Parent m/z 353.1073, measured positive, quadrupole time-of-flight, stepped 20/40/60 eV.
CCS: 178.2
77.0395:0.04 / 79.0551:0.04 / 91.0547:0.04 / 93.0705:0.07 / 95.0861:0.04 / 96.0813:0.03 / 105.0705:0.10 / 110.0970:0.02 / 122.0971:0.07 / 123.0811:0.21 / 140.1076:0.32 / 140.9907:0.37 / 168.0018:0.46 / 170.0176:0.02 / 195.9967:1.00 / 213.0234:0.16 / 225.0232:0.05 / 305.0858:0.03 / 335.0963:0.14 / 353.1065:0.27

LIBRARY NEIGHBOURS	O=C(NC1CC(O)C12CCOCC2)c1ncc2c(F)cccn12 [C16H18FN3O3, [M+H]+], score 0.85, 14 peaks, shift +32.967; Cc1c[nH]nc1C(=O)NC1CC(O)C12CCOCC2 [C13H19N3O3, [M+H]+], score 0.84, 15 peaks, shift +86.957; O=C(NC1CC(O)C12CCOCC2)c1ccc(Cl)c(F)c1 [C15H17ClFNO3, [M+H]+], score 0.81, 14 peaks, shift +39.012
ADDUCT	[M+H]+
FORMULA	C17H18ClFN2O3
FRAGMENTS	195.9967 C9H4ClFNO+, 168.0018 C8H4ClFN+, 140.1076 C8H14NO+
SMILES	c1(F)ccc2[nH]c(C(=O)NC3CC(O)C34CCOCC4)c(Cl)c2c1
NAME	3-chloro-5-fluoro-N-[(1R,3R)-3-hydroxy-7-oxaspiro[3.5]nonan-1-yl]-1H-indole-2-carboxamide
